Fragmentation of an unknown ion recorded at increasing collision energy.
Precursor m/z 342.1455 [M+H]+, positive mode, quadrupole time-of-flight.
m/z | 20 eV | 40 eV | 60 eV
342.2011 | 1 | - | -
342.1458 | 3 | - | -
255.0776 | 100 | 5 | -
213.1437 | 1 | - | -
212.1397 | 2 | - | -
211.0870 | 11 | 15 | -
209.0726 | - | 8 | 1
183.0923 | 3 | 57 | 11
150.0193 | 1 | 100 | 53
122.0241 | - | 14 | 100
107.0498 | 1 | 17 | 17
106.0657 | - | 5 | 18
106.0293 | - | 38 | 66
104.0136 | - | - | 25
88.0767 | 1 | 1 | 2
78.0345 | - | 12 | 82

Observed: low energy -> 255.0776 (C14H11N2O3+) base peak; high energy -> 122.0241 (C6H4NO2+) base peak.
What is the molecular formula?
C18H19N3O4
What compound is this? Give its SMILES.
c1(C(=O)O)ccc(C(=O)Nc2ccc(CN3CCOCC3)cc2)cn1
What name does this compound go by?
5-({4-[(morpholin-4-yl)methyl]phenyl}carbamoyl)pyridine-2-carboxylic acid
